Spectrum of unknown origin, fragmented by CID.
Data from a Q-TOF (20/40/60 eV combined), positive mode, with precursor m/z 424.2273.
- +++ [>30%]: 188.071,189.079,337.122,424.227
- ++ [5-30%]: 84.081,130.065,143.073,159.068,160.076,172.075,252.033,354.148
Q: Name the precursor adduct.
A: [M+H]+
Q: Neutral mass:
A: 423.2192
Q: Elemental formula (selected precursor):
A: C21H34N3O4S+
Q: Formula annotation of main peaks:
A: 337.122 C16H21N2O4S+; 189.079 C11H11NO2+; 188.071 C11H10NO2+
Q: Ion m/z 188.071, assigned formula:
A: C11H10NO2+
Q: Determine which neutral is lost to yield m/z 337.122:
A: C5H13N
Q: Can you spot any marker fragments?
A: 84.081 = tetrahydropyridinium (piperidine type)
Q: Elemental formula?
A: C21H33N3O4S
Q: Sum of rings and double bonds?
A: 7
Q: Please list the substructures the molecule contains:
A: amide; aniline nitrogen; sulfonamide; benzene ring; piperidine; morpholine
Q: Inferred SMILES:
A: CCC(C)(C)NC(=O)c1cc(S(=O)(=O)N2CCCCC2)ccc1N1CCOCC1
